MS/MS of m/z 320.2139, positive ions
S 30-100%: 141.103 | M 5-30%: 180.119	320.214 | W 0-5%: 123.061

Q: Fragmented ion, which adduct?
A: [M+H]+
Q: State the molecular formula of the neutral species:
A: C18H26FN3O
Q: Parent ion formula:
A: C18H27FN3O+
Q: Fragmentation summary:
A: 180.119 C11H15FN+; 141.103 C7H13N2O+
Q: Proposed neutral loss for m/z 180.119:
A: C7H12N2O
Q: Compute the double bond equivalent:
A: 7
Q: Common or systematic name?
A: 1-cyclopropyl-1-[2-(4-fluorophenyl)ethyl]-3-{2-[(2R)-pyrrolidin-2-yl]ethyl}urea
Q: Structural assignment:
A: O=C(NCCC1CCCN1)N(CCc1ccc(F)cc1)C1CC1
Q: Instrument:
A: Bruker timsTOF Pro 2
Q: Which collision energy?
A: 20 eV
Q: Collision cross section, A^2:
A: 168.5
